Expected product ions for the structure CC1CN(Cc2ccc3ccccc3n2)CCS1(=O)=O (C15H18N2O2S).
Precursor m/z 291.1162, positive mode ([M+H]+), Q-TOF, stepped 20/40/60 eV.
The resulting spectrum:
{291.117   999 "C15H19N2O2S+", 162.059   66 "C6H12NO2S+", 142.066   786 "C10H8N+", 140.050   151 "C10H6N+", 130.066   120 "C9H8N+", 116.051   171, 115.055   415, 89.039   32}
Ion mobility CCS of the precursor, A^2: 163.4
